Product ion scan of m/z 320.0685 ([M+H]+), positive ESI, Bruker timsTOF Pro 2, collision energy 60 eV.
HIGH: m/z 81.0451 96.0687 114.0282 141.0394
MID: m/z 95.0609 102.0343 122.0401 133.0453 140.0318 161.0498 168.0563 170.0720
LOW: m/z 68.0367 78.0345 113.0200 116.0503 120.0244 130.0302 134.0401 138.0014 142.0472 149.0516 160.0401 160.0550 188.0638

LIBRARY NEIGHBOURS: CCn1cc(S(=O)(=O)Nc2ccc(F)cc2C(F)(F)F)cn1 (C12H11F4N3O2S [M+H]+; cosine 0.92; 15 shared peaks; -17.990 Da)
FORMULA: C12H12F3N3O2S
FRAGMENTS: 122.0401 C7H5FN+; 96.0687 C5H8N2+; 95.0609 C5H7N2+; 81.0451 C4H5N2+; 68.0367 C3H4N2+
GROUPS: aniline nitrogen, sulfonamide, benzene ring, pyrazole, trifluoromethyl
SMILES: CCn1cc(S(=O)(=O)Nc2ccccc2C(F)(F)F)cn1
NAME: 1-ethyl-N-[2-(trifluoromethyl)phenyl]-1H-pyrazole-4-sulfonamide
